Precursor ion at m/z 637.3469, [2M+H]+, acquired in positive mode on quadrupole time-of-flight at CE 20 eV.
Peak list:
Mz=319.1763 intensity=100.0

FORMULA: C16H22N4O3
PRECURSOR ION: C32H45N8O6+
FRAGMENTS: 319.1763 C16H23N4O3+
RDBE: 8
